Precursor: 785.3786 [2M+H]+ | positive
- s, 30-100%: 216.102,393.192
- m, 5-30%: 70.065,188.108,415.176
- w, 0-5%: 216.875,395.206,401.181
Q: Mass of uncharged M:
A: 392.1848
Q: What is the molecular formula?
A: C22H24N4O3
Q: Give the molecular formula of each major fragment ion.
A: 393.192 C22H25N4O3+, 216.102 C13H14NO2+, 188.108 C12H14NO+
Q: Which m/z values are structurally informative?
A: 70.065 = pyrrolinium (proline/pyrrolidine immonium)
Q: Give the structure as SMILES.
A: O=C(Nc1cccc(N2CCNC2=O)c1)C1CCCN1C(=O)Cc1ccccc1
Q: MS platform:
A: Bruker timsTOF Pro 2
Q: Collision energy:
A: 20/40/60 eV combined
Q: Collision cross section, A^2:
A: 258.5
